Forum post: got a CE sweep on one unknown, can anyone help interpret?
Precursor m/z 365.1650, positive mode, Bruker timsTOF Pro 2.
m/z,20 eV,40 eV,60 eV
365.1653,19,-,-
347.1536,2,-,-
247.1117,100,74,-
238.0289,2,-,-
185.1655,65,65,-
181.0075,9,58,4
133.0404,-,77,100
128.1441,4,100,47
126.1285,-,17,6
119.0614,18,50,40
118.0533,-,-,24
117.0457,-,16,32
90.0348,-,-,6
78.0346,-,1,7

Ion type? [M+H]+
Main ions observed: 247.1117 C10H19N2O3S+; 185.1655 C10H21N2O+; 181.0075 C7H5N2O2S+; 128.1441 C8H18N+; 126.1285 C8H16N+; 119.0614 C7H7N2+; 118.0533 C7H6N2+; 117.0457 C7H5N2+
What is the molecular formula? C17H24N4O3S
Putative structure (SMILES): CCCC1CCCN(C(=O)CNS(=O)(=O)c2c[nH]c3ncccc23)C1
Which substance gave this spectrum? N-[2-oxo-2-(3-propylpiperidin-1-yl)ethyl]-1H-pyrrolo[2,3-b]pyridine-3-sulfonamide
